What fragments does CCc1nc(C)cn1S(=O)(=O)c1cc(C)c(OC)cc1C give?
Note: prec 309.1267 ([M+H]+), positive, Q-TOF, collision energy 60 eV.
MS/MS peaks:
77.039	539	C6H5+
79.054	306
91.054	999	C7H7+
103.054	299	C8H7+
105.070	165	C8H9+
119.049	61	C8H7O+
120.057	171	C8H8O+
135.081	101	C9H11O+
CCS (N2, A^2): 171.1
